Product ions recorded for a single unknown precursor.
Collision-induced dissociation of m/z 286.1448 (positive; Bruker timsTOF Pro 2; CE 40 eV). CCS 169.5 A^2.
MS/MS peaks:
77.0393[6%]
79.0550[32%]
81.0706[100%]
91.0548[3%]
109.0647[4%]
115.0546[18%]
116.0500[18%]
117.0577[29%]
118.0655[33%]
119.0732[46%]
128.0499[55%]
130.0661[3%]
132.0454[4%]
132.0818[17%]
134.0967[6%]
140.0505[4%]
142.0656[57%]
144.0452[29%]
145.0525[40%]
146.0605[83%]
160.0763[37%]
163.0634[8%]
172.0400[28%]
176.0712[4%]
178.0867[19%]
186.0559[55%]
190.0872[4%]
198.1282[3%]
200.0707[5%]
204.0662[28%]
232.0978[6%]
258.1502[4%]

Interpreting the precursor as [M+H]+ gives M = 286.1448 - 1.0073, i.e. 285.1375 Da.
Tolerance 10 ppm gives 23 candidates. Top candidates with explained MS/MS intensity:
C10H19N7OS +1.2 ppm, 81%
C8H21FN5O3P +3.2 ppm, 82%
C17H19NO3 +3.6 ppm, 100%
C7H17F2N7O3 +5.0 ppm, 78%
C10H16FN7O2 +9.0 ppm, 73%
best_formula=C17H19NO3 ppm_error=+3.6 rdbe=9
The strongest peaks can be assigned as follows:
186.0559 C11H8NO2+, loss of C6H12O
160.0763 C10H10NO+, loss of C7H10O2
146.0605 C9H8NO+, loss of C8H12O2
145.0525 C9H7NO+, loss of C8H13O2
142.0656 C10H8N+, loss of C7H12O3
128.0499 C9H6N+, loss of C8H14O3
119.0732 C8H9N+, loss of C9H11O3
118.0655 C8H8N+, loss of C9H12O3
81.0706 C6H9+, loss of C11H11NO3
Pieces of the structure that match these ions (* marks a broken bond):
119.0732 *c1ccc2c(c1)CCN2*
118.0655 *c1ccc2c(c1)CCN2*
81.0706 *C1CC=CCC1
The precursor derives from methyl 1-(cyclohex-3-ene-1-carbonyl)-2,3-dihydro-1H-indole-5-carboxylate (C17H19NO3), SMILES c12cc(C(=O)OC)ccc1N(C(=O)C1CC=CCC1)CC2.
